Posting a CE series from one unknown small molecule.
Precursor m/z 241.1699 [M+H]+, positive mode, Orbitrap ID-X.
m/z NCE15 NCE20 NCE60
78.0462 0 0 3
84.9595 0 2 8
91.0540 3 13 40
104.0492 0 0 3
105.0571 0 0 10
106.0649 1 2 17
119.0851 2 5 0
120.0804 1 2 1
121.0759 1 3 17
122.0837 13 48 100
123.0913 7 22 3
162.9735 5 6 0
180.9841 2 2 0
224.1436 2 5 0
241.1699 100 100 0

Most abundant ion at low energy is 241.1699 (C16H21N2+); at high energy it is 122.0837 (C7H10N2+).
Question: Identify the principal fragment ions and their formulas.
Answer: 123.0913 C7H11N2+; 122.0837 C7H10N2+; 121.0759 C7H9N2+; 106.0649 C7H8N+; 105.0571 C7H7N+; 91.0540 C7H7+
Question: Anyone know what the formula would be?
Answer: C16H20N2
Question: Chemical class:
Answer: Phenylpropylamines
Question: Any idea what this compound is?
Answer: JSH-23
Question: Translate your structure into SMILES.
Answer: Cc1ccc(NCCCc2ccccc2)c(N)c1
